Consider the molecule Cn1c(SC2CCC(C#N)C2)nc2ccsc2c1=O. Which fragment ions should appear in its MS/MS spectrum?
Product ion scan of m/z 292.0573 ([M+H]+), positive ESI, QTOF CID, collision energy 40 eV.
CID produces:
- Major (>30%): 165.0124
- Moderate (5-30%): 126.0016	167.9578	199.0000
- Minor (<5%): 180.9895
Collision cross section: 159.7
